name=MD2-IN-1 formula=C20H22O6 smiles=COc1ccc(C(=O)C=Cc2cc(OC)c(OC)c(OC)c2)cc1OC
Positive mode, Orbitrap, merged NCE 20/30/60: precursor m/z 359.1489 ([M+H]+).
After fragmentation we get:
147.0441:130[C9H7O2+] 162.0676:101[C10H10O2+] 163.0390:166[C9H7O3+] 165.0547:203[C9H9O3+] 175.0392:102[C10H7O3+] 178.0627:112[C10H10O3+] 190.0626:187[C11H10O3+] 191.0341:104 191.0702:208[C11H11O3+] 193.0861:105[C11H13O3+] 221.0809:999[C12H13O4+] 359.1484:265[C20H23O6+]
